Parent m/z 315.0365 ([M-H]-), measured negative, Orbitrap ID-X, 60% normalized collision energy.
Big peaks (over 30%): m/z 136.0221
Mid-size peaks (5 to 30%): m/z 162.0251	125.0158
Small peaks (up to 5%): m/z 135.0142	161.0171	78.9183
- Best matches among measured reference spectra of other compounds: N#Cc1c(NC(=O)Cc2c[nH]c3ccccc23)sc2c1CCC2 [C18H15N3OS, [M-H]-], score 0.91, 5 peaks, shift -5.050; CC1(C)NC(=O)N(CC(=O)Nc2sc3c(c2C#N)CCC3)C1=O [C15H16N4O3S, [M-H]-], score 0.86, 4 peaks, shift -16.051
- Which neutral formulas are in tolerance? C16H13ClN2OS (+0.2 ppm), C15H15Cl2FO2 (+1.5 ppm), C12H12O10 (+2.3 ppm), C14H12N4OS2 (-4.7 ppm); 36 CHNOPSFCl formulas within 5 ppm
- Anyone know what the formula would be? C16H13ClN2OS
- Major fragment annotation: 162.0251 C8H6N2S-, 136.0221 C7H6NS-, 135.0142 C7H5NS-, 125.0158 C7H6Cl-
- Mass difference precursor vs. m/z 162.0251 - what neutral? C8H6ClO
- Present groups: amide; nitrile; benzene ring; thiophene; aryl chloride
- Output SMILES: N#Cc1c(NC(=O)Cc2ccc(Cl)cc2)sc2c1CCC2
